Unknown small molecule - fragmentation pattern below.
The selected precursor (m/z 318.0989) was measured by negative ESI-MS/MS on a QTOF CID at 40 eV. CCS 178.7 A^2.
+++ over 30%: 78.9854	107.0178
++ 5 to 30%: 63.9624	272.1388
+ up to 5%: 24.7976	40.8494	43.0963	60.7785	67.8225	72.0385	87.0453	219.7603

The [M-H]- assignment implies a neutral mass of 318.0989 + 1.0073 = 319.1062 Da.
Accurate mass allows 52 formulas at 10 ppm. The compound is C14H19F2NO3S (+2.5 ppm, 5 rings plus double bonds).
Candidate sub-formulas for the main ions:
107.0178 C3H7O2S-, loss of C11H11F2NO
78.9854 CH3O2S-, loss of C13H15F2NO
63.9624 O2S-, loss of C14H18F2NO
Hence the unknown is CCC(NC(=O)CS(=O)(=O)C(C)C)c1cc(F)ccc1F, corresponding to C14H19F2NO3S.
